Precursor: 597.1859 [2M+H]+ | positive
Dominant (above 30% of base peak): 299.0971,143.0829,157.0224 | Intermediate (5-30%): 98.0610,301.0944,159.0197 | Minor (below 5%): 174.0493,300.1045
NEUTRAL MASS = 298.0884
FORMULA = C14H16ClFN2O2
FRAGMENTS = 143.0829 C6H11N2O2+; 98.0610 C5H8NO+
NAME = (2R)-N-[(1R)-1-(5-chloro-2-fluorophenyl)ethyl]-6-oxopiperidine-2-carboxamide
SMILES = CC(NC(=O)C1CCCC(=O)N1)c1cc(Cl)ccc1F
INSTRUMENT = Bruker timsTOF Pro 2
COLLISION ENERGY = 20/40/60 eV combined
CCS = 226.8
